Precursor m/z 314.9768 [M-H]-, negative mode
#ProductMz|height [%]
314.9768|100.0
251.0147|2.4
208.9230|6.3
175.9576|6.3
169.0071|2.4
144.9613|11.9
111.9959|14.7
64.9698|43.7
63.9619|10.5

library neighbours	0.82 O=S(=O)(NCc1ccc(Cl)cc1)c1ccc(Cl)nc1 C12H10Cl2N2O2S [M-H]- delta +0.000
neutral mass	315.9840
formula	C12H10Cl2N2O2S
groups	sulfonamide; benzene ring; pyridine; aryl chloride
smiles	O=S(=O)(NCc1ccncc1)c1cc(Cl)ccc1Cl
instrument	Orbitrap ID-X, MSn scans merged into one pseudo-MS2
collision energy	stepped or merged NCE 20/30/40/45/60
